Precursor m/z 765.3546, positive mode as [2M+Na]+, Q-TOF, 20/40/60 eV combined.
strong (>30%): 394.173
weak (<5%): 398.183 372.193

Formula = C18H24F3N3O2
